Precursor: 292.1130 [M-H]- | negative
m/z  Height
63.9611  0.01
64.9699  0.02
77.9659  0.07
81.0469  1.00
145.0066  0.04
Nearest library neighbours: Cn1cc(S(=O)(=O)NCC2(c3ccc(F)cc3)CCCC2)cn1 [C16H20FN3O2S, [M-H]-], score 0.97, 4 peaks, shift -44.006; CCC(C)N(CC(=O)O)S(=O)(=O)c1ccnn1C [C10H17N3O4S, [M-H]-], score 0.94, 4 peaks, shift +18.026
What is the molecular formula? C14H19N3O2S
The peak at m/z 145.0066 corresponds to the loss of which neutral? C10H13N
Putative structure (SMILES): Cc1cc(C)cc(C(C)NS(=O)(=O)c2cn(C)cn2)c1
MS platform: Bruker timsTOF Pro 2
Collision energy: 60 eV
CCS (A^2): 168.9
